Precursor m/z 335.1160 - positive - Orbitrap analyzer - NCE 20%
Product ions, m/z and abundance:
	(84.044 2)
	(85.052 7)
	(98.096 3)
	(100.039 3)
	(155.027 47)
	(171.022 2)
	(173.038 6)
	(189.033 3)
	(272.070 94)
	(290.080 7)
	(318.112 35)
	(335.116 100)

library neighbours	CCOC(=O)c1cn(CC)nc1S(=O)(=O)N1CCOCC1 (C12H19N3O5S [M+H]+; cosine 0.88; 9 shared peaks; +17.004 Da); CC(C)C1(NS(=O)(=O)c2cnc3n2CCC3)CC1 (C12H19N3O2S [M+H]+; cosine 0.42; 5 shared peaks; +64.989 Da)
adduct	[M+Na]+
formula	C18H17FN2O2
smiles	C(C)(=O)Nc1cccc(NC(=O)C2(c3ccc(F)cc3)CC2)c1
